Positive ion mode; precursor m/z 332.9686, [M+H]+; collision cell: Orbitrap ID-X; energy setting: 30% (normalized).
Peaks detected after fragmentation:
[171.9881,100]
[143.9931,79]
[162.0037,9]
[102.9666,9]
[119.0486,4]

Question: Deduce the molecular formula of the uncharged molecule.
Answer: C12H10Cl2N2OS2
Question: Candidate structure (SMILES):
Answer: C(Sc1nc(C)cs1)C(=O)Nc1c(Cl)cccc1Cl
